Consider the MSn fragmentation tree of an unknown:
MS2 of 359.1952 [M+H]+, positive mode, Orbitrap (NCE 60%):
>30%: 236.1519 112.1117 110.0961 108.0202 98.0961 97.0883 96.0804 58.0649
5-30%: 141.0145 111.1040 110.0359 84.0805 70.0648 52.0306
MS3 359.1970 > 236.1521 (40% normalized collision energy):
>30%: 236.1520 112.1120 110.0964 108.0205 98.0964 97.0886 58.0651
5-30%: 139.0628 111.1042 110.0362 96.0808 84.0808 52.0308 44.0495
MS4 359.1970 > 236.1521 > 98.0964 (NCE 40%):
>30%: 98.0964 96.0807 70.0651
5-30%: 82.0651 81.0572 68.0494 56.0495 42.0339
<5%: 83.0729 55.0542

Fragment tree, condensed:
C20H27N2O4+ -(C7H7O2)-> C13H20N2O2+ -(C7H8NO2)-> C6H12N+
FORMULA	C20H26N2O4
SMILES	COc1ccccc1OCc1ccc(C(=O)NCC2CCCN(C)C2)o1
